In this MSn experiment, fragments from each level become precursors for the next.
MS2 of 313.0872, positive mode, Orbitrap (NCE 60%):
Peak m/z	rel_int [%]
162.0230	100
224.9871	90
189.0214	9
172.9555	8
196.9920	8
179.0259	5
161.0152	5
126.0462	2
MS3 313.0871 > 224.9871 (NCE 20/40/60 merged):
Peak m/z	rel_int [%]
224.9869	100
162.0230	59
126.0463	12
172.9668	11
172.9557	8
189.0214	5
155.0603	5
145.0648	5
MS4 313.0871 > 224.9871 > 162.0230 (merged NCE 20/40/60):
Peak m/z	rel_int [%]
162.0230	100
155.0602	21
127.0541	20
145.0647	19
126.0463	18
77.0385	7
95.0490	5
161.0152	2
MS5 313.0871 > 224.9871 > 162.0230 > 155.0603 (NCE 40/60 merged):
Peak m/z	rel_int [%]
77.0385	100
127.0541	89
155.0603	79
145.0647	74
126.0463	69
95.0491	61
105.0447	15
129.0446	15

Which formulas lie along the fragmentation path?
C15H19Cl2N2O+ -(C4H12N2)-> C11H7Cl2O+ -(CClO)-> C10H7Cl+
Anyone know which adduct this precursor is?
[M+H]+
Candidate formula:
C15H18Cl2N2O
Annotated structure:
CN(C)CCNCc1ccc(-c2cc(Cl)cc(Cl)c2)o1
